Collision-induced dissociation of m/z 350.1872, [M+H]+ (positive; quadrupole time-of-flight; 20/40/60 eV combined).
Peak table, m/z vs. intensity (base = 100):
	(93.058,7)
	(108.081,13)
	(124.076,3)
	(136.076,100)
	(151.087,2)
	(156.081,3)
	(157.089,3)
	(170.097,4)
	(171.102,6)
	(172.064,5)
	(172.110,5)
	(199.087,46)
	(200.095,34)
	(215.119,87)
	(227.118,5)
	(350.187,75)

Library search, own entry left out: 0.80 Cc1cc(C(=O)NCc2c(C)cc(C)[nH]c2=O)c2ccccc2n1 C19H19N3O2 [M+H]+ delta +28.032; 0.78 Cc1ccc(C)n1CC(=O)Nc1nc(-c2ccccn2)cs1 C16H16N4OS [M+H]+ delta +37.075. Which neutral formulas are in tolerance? C21H23N3O2 (+2.6 ppm), C11H21F2N9O2 (+3.7 ppm), C16H29FNO4P (-5.4 ppm); 38 CHNOPSFCl formulas within 10 ppm. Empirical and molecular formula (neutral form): C21H23N3O2. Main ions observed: 227.118 C14H15N2O+, 215.119 C13H15N2O+, 200.095 C12H12N2O+, 199.087 C12H11N2O+, 172.064 C10H8N2O+, 136.076 C8H10NO+, 108.081 C7H10N+, 93.058 C6H7N+. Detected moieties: amide, benzene ring, pyridine. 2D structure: Cc1cc(C)c(CNC(=O)c2cc(C(C)C)nc3ccccc23)c(=O)[nH]1. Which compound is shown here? N-[(4,6-dimethyl-2-oxo-1,2-dihydropyridin-3-yl)methyl]-2-(propan-2-yl)quinoline-4-carboxamide.
